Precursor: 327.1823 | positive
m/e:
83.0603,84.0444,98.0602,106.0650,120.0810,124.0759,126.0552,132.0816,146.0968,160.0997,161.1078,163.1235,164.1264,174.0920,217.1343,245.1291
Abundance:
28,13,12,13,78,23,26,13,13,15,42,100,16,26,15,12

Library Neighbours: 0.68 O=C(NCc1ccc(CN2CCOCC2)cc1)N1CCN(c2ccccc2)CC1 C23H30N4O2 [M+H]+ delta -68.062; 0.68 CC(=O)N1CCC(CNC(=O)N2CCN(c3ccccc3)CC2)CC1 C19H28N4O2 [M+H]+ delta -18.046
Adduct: [M+H]+
Candidate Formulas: C18H22N4O2 (+2.3 ppm), C11H27N4O5P (+9.6 ppm), C16H21F3N4 (+9.8 ppm); 33 CHNOPSFCl formulas within 10 ppm
Formula: C18H22N4O2
Fragments: 174.0920 C11H12NO+; 163.1235 C10H15N2+; 161.1078 C10H13N2+; 120.0810 C8H10N+; 83.0603 C4H7N2+
Groups: amide; aniline nitrogen; benzene ring; piperazine
Smiles: O=C(CCc1nc(C2CC2)no1)N1CCN(c2ccccc2)CC1
Instrument: Bruker timsTOF Pro 2
Collision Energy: 40 eV
Ccs: 177.5
